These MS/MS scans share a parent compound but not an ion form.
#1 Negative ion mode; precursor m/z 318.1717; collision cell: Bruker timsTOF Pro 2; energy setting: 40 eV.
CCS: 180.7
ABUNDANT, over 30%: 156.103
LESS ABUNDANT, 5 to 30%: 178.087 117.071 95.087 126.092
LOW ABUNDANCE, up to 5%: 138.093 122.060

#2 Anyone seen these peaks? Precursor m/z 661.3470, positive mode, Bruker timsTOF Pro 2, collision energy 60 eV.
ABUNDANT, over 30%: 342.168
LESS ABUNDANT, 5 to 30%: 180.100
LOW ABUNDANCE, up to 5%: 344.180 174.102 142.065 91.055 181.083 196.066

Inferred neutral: 319.1790 from 318.1717 as [M-H]-, 319.1789 from 661.3470 as [2M+Na]+
So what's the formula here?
C18H25NO4
What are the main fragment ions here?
from the [M-H]- precursor, 178.087 C10H12NO2-; 156.103 C8H14NO2-; 126.092 C7H12NO-; 117.071 C9H9-; 95.087 C7H11-
Compound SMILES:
Cc1ccccc1C(CC(=O)O)NC(=O)CCC1CCOCC1
Which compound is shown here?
3-(2-methylphenyl)-3-[3-(oxan-4-yl)propanamido]propanoic acid
